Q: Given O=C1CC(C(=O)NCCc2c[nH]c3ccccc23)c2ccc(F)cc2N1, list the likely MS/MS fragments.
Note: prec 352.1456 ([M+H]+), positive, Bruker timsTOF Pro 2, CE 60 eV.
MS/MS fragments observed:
Ion m/z, RelativeIntensity
91.0540, 7
115.0546, 14
116.0499, 2
117.0580, 8
117.0706, 26
127.0546, 17
136.0568, 2
142.0649, 2
143.0735, 33
144.0811, 100
146.0407, 24
164.0510, 7
